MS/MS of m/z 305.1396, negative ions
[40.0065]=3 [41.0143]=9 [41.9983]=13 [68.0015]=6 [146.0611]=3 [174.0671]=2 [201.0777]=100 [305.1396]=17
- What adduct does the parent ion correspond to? [M-H]-
- Computed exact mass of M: 306.1481
- Formula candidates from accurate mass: C17H22O5 (+0.5 ppm), C11H23N4O4P (+3.9 ppm), C18H18N4O (-3.9 ppm), C10H20ClFN8 (-4.8 ppm), C18H23FOS (+4.9 ppm); 15 CHNOPSFCl formulas within 5 ppm
- So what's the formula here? C18H18N4O
- Any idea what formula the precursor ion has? C18H17N4O-
- Lost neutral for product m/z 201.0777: C8H8
- Signature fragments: 41.9983 = cyanate
- Which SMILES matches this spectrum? O=c1nc(NCCc2ccccc2)[nH]nc1Cc1ccccc1
- Compound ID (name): 6-benzyl-3-(phenethylamino)-1,2,4-triazin-5(4H)-one
- Instrument: Orbitrap ID-X, MSn scans merged into one pseudo-MS2
- Which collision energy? NCE 20/30/40/60 merged
